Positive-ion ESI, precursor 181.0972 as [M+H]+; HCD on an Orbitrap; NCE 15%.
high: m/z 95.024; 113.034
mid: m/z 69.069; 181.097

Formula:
C9H12N2O2
Annotation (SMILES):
O=C(O)c1ccnn1C1CCCC1
